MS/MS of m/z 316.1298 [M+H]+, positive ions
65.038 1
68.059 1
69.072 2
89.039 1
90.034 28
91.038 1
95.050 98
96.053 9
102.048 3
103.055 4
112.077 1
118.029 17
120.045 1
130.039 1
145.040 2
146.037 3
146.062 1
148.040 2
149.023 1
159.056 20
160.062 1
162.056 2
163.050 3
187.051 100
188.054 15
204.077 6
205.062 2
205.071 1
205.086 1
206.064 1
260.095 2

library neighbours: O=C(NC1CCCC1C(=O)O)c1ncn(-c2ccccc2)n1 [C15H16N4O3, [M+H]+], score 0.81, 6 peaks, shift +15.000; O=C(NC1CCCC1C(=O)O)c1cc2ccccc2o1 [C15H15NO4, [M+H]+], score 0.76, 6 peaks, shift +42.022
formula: C16H17N3O4
rdbe: 10
groups: carboxylic acid, amide, benzene ring
smiles: Cc1nnc(-c2ccc(C(=O)NC3CCCC3C(=O)O)cc2)o1
name: rac-(1R,2S)-2-[4-(5-methyl-1,3,4-oxadiazol-2-yl)benzamido]cyclopentane-1-carboxylic acid
instrument: Bruker timsTOF Pro 2
collision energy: 40 eV
ccs: 247.7
